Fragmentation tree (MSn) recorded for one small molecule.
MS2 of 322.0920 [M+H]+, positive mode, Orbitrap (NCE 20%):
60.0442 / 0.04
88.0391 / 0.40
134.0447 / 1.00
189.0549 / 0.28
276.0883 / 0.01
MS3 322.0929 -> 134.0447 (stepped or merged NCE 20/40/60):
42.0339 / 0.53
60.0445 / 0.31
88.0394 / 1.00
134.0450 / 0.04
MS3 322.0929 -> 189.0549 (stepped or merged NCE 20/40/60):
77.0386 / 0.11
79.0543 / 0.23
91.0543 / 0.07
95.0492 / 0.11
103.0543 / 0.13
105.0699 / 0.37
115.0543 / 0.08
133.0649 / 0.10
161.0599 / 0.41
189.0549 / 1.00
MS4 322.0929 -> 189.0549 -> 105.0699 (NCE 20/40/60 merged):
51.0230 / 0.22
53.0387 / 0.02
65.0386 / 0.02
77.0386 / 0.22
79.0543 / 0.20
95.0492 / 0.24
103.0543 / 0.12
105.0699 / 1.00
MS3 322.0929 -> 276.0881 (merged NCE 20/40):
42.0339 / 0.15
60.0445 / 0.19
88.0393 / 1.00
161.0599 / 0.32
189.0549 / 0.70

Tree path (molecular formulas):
C15H16NO7+ -(C11H8O3)-> C4H8NO4+
C15H16NO7+ -(C4H7NO4)-> C11H9O3+
C15H16NO7+ -(CH2O2)-> C14H14NO5+
Question: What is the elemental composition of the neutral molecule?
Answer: C15H15NO7
Question: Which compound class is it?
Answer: Phenylpropanoids and polyketides > Coumarins and derivatives > Hydroxycoumarins
Question: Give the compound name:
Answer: Calcein Blue
Question: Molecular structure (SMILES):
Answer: Cc1cc(=O)oc2c(CN(CC(=O)O)CC(=O)O)c(O)ccc12
